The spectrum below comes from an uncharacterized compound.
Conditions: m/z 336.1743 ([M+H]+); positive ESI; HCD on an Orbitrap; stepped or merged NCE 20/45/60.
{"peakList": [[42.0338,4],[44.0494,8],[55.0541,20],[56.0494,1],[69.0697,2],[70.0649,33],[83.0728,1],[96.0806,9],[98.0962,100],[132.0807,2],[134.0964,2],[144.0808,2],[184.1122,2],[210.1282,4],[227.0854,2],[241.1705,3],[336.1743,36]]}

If [M+H]+ is correct, the neutral compound is 336.1743 - 1.0073 = 335.1670 Da.
Entry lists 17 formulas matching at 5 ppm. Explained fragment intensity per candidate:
C15H19F2N7 +0.1 ppm, 100%
C17H25N3O2S +0.8 ppm, 100%
C25H21N -1.1 ppm, 98%
C12H20F3N7O -3.3 ppm, 98%
Tie-break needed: C17H25N3O2S = C15H19F2N7 on fragment coverage. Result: C17H25N3O2S (+0.8 ppm, RDBE 7).
The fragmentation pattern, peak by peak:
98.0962 C6H12N+, loss of C11H14N2O2S
96.0806 C6H10N+, loss of C11H16N2O2S
70.0649 C4H8N+, loss of C13H18N2O2S
55.0541 C4H7+, loss of C13H19N3O2S
44.0494 C2H6N+, loss of C15H20N2O2S
Substructures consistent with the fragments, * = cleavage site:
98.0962 *C1CCN(C)CC1
96.0806 *C1CCN(C)CC1
Output: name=naratriptan; formula=C17H25N3O2S; smiles=N(C)S(=O)(=O)CCc1ccc2[nH]cc(C3CCN(C)CC3)c2c1
